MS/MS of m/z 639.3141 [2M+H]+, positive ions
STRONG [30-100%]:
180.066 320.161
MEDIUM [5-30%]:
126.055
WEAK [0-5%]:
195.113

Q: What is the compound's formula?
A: C16H21N3O4
Q: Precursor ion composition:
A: C32H43N6O8+
Q: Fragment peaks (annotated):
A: 320.161 C16H22N3O4+; 180.066 C9H10NO3+; 126.055 C6H8NO2+
Q: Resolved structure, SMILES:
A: Cc1cc(O)cc(=O)n1CCC(=O)N1CCCC2C(=O)NCC21
Q: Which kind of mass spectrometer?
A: Bruker timsTOF Pro 2
Q: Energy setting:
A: 40 eV
Q: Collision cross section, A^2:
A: 228.3
